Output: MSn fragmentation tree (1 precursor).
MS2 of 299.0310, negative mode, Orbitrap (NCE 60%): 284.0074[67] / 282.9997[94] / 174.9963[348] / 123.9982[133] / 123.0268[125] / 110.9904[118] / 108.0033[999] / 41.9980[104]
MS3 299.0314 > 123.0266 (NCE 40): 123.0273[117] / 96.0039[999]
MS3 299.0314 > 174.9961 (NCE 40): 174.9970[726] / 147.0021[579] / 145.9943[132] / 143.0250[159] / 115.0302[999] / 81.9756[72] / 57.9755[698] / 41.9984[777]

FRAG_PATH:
C15H11N2OS2- -(C8H4N2OS)-> C7H7S-
C15H11N2OS2- -(C7H8S)-> C8H3N2OS-
{"adduct": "[M-H]-", "formula": "C15H12N2OS2", "smiles": "CSc1cccc(C(=O)Nc2ccc3scnc3c2)c1"}
